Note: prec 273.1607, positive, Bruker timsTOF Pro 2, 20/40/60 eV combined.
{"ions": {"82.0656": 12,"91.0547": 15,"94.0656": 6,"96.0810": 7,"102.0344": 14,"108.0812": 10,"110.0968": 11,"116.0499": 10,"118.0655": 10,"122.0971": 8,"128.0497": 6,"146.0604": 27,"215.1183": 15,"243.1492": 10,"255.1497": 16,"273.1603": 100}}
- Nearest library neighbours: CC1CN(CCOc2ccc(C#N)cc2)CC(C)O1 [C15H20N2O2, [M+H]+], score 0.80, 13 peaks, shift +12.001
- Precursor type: [M+H]+
- Chemical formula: C16H20N2O2
- Key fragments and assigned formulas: 255.1497 C16H19N2O+, 146.0604 C9H8NO+, 91.0547 C7H7+
- What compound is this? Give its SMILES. C1CC1C1OCCC1NCCOc1ccc(C#N)cc1
